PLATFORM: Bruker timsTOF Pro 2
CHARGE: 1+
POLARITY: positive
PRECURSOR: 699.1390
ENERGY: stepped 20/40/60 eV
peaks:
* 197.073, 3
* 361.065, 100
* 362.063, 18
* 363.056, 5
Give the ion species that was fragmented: [2M+Na]+
Which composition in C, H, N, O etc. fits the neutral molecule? C15H18N2O3S2
Structure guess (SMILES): O=S(=O)(Cc1csc(NCC2CCCO2)n1)c1ccccc1
